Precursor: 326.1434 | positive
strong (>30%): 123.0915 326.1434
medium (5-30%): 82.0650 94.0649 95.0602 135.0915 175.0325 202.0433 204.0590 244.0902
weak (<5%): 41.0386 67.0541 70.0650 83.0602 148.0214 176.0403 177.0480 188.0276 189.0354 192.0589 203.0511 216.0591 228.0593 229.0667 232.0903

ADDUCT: [M+H]+
CANDIDATE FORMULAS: C17H19N5S (0.0 ppm), C16H21ClFN3O (+1.2 ppm), C14H20FN5OS (-3.5 ppm), C16H23NO4S (+4.1 ppm); 19 CHNOPSFCl formulas within 5 ppm
FORMULA: C17H19N5S
FRAGMENTS: 244.0902 C13H14N3S+, 204.0590 C10H10N3S+, 202.0433 C10H8N3S+, 175.0325 C9H7N2S+, 135.0915 C8H11N2+, 123.0915 C7H11N2+, 95.0602 C5H7N2+, 94.0649 C6H8N+
SMILES: Cc1nccn1CC1CN(c2ncnc3sc4c(c23)CCC4)C1
INSTRUMENT: Orbitrap ID-X
COLLISION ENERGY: NCE 20/45/60 merged
